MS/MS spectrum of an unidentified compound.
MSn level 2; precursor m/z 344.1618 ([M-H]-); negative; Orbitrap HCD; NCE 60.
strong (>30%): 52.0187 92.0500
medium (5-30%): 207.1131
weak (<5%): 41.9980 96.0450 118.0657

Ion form [M-H]-; neutral M computed as 344.1618 + 1.0073 = 345.1691.
Note: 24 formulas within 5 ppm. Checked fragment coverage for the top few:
C18H23N3O4 +0.6 ppm, 100%
C11H23N9O2S -1.3 ppm, 100%
C15H24FN3O5 -2.7 ppm, 100%
C13H24ClN7O2 +3.1 ppm, 100%
Equal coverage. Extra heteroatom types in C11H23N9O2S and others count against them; C18H23N3O4 stands (+0.6 ppm, RDBE 9).
Peak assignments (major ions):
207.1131 C11H15N2O2-, loss of C7H7NO2
92.0500 C6H6N-, loss of C12H16N2O4
52.0187 C3H2N-, loss of C15H20N2O4
Interpreted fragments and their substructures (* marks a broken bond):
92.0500 *N(*)c1ccccc1
Spectrum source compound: CC1(C)CC(NC(=O)C2CC(C(=O)O)=NN2c2ccccc2)CCO1, C18H23N3O4.
